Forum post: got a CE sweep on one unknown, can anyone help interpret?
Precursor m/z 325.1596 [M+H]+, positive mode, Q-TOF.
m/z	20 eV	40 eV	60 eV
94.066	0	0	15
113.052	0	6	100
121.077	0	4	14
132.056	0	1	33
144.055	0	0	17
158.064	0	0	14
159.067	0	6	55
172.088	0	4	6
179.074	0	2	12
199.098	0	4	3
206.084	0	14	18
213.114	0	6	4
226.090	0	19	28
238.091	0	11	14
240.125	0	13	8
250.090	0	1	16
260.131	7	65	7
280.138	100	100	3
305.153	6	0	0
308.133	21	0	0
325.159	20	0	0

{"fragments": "308.133 C14H16F2N5O+, 280.138 C13H16F2N5+, 250.090 C11H10F2N5+, 238.091 C10H10F2N5+, 226.090 C9H10F2N5+, 159.067 C8H7N4+, 144.055 C8H6N3+", "formula": "C14H18F2N6O", "smiles": "Cc1cc(C(F)F)n(-c2cc(NC(C(N)=O)C(C)C)ncn2)n1"}
